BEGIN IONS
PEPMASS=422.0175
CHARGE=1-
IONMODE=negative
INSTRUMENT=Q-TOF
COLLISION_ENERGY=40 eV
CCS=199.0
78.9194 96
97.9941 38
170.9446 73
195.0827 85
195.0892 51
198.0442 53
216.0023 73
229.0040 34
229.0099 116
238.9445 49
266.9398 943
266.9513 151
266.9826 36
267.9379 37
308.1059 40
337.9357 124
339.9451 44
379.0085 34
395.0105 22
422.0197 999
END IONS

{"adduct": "[M-H]-", "formula": "C17H18BrN3O3S", "groups": "amide, tertiary amine, benzene ring, piperidine, thiazole, aryl bromide", "smiles": "O=C(Nc1nc(CN2CCCCC2)cs1)c1cc(Br)c2c(c1)OCO2"}
